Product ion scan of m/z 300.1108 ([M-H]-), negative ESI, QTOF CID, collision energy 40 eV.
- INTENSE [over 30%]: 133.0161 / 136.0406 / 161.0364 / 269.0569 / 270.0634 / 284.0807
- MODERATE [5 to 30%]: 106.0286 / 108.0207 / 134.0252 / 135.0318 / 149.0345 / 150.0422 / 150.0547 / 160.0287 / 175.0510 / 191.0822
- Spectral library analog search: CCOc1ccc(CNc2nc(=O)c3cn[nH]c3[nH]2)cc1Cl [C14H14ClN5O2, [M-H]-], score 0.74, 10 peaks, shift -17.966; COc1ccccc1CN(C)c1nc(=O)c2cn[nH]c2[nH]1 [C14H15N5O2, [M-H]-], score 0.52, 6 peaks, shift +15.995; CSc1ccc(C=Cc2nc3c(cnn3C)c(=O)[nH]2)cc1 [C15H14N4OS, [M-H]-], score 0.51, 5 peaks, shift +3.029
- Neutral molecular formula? C14H15N5O3
- Structure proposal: COc1ccc(CNc2nc(=O)c3cn[nH]c3[nH]2)cc1OC
